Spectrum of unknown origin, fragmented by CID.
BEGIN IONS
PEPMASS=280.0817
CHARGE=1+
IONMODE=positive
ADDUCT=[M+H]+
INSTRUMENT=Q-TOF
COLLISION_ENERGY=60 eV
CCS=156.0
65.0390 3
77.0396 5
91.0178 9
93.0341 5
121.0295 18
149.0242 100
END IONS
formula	C13H13NO6
smiles	O=C(O)C1CN(C(=O)c2cccc3c2OCO3)CCO1
